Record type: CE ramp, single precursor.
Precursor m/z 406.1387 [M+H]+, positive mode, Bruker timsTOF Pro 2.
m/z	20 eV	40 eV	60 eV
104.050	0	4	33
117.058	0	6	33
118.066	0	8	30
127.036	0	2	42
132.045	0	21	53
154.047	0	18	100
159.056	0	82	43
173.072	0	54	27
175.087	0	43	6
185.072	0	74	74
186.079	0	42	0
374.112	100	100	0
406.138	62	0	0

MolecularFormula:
C20H18F3N3O3
Which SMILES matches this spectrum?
C1CN(c2ccccc2C(F)(F)F)C(=O)C1Nc1ccc2oc(COC)nc2c1
